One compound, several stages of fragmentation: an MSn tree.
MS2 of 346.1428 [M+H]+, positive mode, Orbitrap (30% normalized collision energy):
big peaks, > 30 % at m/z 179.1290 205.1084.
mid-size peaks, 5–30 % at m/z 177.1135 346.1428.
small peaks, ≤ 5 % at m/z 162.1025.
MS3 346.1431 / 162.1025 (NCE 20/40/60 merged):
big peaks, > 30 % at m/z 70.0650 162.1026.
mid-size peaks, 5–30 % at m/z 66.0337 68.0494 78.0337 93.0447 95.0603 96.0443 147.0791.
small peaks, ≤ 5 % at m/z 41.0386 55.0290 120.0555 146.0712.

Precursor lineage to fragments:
C17H21ClN5O+, minus C8H9ClN2O gives C9H12N3+
formula: C17H20ClN5O
smiles: Cc1ccc(NC(=O)NCc2ccnc(N3CCCC3)n2)c(Cl)c1
